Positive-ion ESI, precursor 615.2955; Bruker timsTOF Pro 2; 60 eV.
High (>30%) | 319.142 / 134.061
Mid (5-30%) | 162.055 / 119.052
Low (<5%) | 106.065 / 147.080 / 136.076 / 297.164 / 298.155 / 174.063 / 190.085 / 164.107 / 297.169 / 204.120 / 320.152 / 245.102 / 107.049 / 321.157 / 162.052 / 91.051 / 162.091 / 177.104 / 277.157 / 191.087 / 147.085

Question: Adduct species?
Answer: [2M+Na]+
Question: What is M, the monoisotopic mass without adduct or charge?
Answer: 296.1525
Question: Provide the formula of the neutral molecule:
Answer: C18H20N2O2
Question: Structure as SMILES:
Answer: O=C(c1cc[nH]c1C1CC1)N1CCC(Oc2ccccc2)C1
